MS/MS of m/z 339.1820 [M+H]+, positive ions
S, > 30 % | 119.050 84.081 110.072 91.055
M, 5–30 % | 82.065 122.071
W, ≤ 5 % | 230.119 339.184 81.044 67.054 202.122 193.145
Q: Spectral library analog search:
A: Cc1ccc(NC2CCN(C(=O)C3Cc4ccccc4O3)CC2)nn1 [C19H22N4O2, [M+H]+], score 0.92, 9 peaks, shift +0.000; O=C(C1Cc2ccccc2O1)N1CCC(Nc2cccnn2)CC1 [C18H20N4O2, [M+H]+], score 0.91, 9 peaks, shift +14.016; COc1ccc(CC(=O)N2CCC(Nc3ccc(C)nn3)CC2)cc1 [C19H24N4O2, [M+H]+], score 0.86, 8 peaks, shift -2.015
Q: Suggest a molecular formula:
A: C19H22N4O2
Q: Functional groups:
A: amide, benzene ring, piperidine
Q: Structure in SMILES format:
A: CN(c1cccnn1)C1CCN(C(=O)C2Cc3ccccc3O2)CC1
Q: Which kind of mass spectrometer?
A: Bruker timsTOF Pro 2
Q: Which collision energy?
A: 40 eV
Q: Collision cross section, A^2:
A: 174.5
